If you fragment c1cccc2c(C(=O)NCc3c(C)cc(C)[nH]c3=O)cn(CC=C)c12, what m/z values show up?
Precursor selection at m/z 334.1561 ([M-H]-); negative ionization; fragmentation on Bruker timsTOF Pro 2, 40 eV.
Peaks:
[80.0513, 3] C5H6N-, [106.0646, 5] C7H8N-, [115.0419, 3] C8H5N-, [116.0520, 6] C8H6N-, [122.0621, 100] C7H8NO-, [134.0614, 74] C8H8NO-, [156.0827, 40] C11H10N-, [159.0553, 28] C9H7N2O-, [197.0702, 2], [199.0876, 24] C12H11N2O-, [199.1030, 4]
Collision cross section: 190.5
